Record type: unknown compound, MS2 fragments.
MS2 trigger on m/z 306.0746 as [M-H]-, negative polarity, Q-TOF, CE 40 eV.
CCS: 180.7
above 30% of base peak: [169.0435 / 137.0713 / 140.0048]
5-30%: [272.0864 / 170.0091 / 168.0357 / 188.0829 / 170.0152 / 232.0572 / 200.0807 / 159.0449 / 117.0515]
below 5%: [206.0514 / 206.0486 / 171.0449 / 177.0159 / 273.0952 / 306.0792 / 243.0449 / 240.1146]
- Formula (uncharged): C14H17N3OS2
- Deduced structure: CCCc1cc(O)nc(SCc2csc(C3CC3)n2)n1
